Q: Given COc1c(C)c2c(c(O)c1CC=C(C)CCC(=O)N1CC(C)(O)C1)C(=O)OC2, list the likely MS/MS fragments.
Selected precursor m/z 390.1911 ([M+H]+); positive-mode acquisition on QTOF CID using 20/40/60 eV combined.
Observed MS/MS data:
70.0661:24 [C4H8N+],
77.0392:22 [C6H5+],
88.0763:200 [C4H10NO+],
91.0548:74 [C7H7+],
103.0551:110 [C8H7+],
114.0557:24 [C5H8NO2+],
131.0503:33 [C9H7O+],
159.0450:570 [C10H7O2+],
177.0556:38 [C10H9O3+],
179.0718:24 [C10H11O3+],
184.1343:186 [C10H18NO2+],
195.0664:46 [C10H11O4+],
196.1344:81 [C11H18NO2+],
207.0662:681 [C11H11O4+],
270.0897:23,
275.1290:56 [C16H19O4+],
285.1130:77 [C17H17O4+],
303.1234:128 [C17H19O5+],
390.1913:999 [C21H28NO6+]
Collision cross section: 196.2
